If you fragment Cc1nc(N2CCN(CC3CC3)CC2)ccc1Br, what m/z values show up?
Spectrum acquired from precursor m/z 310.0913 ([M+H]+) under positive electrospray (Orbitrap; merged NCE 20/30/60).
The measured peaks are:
strong (> 30 %) at m/z 213.0021 [C8H10BrN2+] / 310.0916 [C14H21BrN3+].
medium (5–30 %) at m/z 55.0541 [C4H7+] / 98.0962 [C6H12N+] / 133.0760 [C8H9N2+].
weak (≤ 5 %) at m/z 56.0494 [C3H6N+] / 142.9491 / 169.9600 [C6H5BrN+] / 186.9865 [C6H8BrN2+] / 239.0178 [C10H12BrN2+] / 241.0336 [C10H14BrN2+] / 256.0443 [C10H15BrN3+].
